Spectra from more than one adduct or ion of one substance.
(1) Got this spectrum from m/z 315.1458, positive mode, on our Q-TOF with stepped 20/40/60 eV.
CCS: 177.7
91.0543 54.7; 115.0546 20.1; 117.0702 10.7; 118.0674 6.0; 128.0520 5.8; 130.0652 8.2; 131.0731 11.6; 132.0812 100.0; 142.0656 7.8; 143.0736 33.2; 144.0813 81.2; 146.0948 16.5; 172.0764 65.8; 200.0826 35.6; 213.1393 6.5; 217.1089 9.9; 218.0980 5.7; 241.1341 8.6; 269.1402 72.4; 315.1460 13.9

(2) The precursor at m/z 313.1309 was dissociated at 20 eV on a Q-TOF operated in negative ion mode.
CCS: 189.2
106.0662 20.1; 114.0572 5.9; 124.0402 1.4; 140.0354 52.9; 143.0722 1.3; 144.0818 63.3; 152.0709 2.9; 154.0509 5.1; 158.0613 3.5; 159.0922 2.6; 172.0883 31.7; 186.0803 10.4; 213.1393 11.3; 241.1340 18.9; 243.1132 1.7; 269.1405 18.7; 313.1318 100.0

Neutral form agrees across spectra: 314.1385 from 315.1458 as [M+H]+, 314.1382 from 313.1309 as [M-H]-.
{"formula": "C16H18N4O3", "fragments": "from the [M-H]- precursor, 269.1405 C15H17N4O-, 172.0883 C10H10N3-, 140.0354 C6H6NO3-, 114.0572 C5H8NO2-", "smiles": "Cc1ccc(-n2nnc(C(=O)NC(C(=O)O)C3CC3)c2C)cc1"}
